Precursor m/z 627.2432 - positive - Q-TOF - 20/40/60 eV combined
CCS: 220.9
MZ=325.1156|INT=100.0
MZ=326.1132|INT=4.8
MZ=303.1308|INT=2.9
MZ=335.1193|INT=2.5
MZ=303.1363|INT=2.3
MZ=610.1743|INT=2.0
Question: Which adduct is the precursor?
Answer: [2M+Na]+
Question: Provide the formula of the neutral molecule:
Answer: C16H18N2O4
